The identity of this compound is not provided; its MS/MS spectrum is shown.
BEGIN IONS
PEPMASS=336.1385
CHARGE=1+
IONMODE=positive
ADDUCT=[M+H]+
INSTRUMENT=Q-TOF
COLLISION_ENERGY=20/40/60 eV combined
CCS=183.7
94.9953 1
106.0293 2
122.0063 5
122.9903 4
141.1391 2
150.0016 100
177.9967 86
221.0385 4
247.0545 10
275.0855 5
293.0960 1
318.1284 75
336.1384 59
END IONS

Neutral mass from [M+H]+: 336.1385 - 1.0073 = 335.1312 Da.
Candidate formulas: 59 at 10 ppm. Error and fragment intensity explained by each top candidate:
C9H21N9OS2 +0.5 ppm, 66%
C10H20F3N3O6 +2.4 ppm, 96%
C16H21N3O3S +2.6 ppm, 100%
C11H22ClN7OS +5.1 ppm, 66%
C10H22N7O2PS +5.6 ppm, 70%
Record: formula C16H21N3O3S; mass accuracy +2.6 ppm; RDBE 8; chosen by fragment support.
Consistent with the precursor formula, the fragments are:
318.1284 C16H20N3O2S+, loss of water (H2O)
275.0855 C14H15N2O2S+, loss of C2H7NO
247.0545 C12H11N2O2S+, loss of C4H11NO
221.0385 C10H9N2O2S+, loss of C6H13NO
177.9967 C8H4NO2S+, loss of C8H18N2O
150.0016 C7H4NOS+, loss of C9H18N2O2
122.0063 C6H4NS+, loss of C10H18N2O3
Observed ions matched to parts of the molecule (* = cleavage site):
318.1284 *C(C)(C)CN1CCN(C(=O)c2cnc(-c3ccco3)s2)CC1
247.0545 *CCN(CC*)C(=O)c1cnc(-c2ccco2)s1
177.9967 *C(=O)c1cnc(-c2ccco2)s1
150.0016 *c1cnc(-c2ccco2)s1
With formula C16H21N3O3S, the structure that explains the spectrum is C1CN(C(=O)c2cnc(-c3ccco3)s2)CCN1CC(C)(C)O.
